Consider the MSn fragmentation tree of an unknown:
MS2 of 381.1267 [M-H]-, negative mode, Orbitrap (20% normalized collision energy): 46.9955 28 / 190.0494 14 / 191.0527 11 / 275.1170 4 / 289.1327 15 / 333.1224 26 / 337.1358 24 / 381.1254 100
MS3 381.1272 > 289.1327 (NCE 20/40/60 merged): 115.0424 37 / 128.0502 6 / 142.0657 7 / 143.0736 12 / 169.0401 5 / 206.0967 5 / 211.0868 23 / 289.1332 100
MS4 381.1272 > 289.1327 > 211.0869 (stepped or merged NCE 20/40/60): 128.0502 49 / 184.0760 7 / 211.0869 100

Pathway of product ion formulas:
C21H21N2O3S- -(C2H4O2S)-> C19H17N2O- -(C6H6)-> C13H11N2O-
Formula: C21H22N2O3S
Smiles: CSCCC(NC(=O)c1ccc2ccn(Cc3ccccc3)c2c1)C(=O)O
